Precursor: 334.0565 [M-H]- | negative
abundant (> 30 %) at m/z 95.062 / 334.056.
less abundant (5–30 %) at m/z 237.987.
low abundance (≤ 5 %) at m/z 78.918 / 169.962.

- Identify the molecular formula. C15H18BrN3O
- Assigned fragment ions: 237.987 C10H9BrNO-; 95.062 C5H7N2-
- m/z 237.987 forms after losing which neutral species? C5H8N2
- Diagnostic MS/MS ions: 78.918 = bromide
- What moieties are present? amide; benzene ring; pyrazole; aryl bromide
- Any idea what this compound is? N-(4-bromophenyl)-3-(3,5-dimethyl-1H-pyrazol-1-yl)butanamide
- Translate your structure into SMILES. C(=O)(CC(C)n1nc(C)cc1C)Nc1ccc(Br)cc1
- Instrument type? Bruker timsTOF Pro 2
- Energy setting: stepped 20/40/60 eV
- CCS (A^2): 178.1
